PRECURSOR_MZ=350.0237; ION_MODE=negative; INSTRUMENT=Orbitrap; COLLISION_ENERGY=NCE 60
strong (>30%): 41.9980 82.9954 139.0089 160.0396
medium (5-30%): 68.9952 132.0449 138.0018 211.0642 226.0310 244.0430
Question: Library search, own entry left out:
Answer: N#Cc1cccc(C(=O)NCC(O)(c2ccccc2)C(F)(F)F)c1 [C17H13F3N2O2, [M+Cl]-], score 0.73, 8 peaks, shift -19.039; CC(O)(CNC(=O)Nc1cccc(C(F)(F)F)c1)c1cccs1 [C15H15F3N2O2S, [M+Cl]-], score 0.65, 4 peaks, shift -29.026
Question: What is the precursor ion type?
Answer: [M+Cl]-
Question: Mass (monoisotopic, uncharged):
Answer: 315.0541
Question: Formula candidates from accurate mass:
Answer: C14H12F3NO2S (+0.7 ppm), C7H12F3N7S2 (-1.5 ppm), C13H11F2NO6 (-3.6 ppm), C11H10F5NO4 (+4.1 ppm), C11H19ClFNO2S2 (+4.2 ppm); 32 CHNOPSFCl formulas within 5 ppm
Question: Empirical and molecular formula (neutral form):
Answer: C14H12F3NO2S
Question: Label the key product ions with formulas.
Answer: 244.0430 C13H10NO2S-; 138.0018 C6H4NOS-; 132.0449 C8H6NO-; 68.9952 CF3-; 41.9980 CNO-
Question: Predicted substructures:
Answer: amide; alcohol; benzene ring; thiophene; trifluoromethyl
Question: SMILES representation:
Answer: O=C(NCC(O)(c1ccccc1)C(F)(F)F)c1ccsc1
